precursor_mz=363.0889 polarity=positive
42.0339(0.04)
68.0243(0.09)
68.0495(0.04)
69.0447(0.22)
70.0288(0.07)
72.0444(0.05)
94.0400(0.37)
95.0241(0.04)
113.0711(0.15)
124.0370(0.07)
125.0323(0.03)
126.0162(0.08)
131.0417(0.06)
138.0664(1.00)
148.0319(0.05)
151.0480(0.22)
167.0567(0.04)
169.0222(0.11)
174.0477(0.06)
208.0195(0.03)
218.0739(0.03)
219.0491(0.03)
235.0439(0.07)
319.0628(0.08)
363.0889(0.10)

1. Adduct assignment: [M+H]+
2. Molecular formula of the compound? C11H12F6N4O3
3. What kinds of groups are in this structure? morpholine; trifluoromethyl
4. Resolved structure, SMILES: FC(F)(F)COc1nc(OCC(F)(F)F)nc(N2CCOCC2)n1
5. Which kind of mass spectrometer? Orbitrap ID-X
6. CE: NCE 60
